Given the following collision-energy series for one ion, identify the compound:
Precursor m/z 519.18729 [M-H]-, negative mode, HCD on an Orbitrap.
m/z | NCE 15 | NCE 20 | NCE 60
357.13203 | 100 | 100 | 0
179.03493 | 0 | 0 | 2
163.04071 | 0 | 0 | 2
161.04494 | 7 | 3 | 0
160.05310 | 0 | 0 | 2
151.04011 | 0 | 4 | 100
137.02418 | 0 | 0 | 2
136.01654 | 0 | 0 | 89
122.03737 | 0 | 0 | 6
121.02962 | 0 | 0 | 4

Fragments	151.04011 C8H7O3-; 136.01654 C7H4O3-
Formula	C26H32O11
Np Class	Shikimates and Phenylpropanoids / Lignans / Furofuranoid lignans
Smiles	COc1cc(C2OCC3C(c4ccc(OC5OC(CO)C(O)C(O)C5O)c(OC)c4)OCC23)ccc1O
Name	Symplocosin
Reported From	Cistanche tubulosa, Cistanche phelypaea, Balanophora japonica and others
